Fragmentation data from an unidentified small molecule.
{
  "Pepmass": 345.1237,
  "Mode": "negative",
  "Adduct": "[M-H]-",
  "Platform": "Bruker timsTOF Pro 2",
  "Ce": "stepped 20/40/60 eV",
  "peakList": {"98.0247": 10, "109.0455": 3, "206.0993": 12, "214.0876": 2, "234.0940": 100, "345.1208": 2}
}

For [M-H]- the neutral molecule weighs 345.1237 + 1.0073 = 346.1310.
How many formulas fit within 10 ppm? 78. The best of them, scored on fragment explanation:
C11H16F2N8O3 -1.1 ppm, 100%
C16H18F4N2O2 +1.5 ppm, 100%
C14H15FN8O2 +2.2 ppm, 100%
C16H18F4N2O2 and C11H16F2N8O3 tie on the fragments. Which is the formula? C16H18F4N2O2 (+1.5 ppm, RDBE 7).
Main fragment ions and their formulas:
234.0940 C13H13FNO2-, loss of C3H4F3N
109.0455 C7H6F-, loss of C9H11F3N2O2
98.0247 C4H4NO2-, loss of C12H13F4N
Answer: C16H18F4N2O2, c1(F)cccc(CCCNC(=O)C2CC(=O)N(CC(F)(F)F)C2)c1
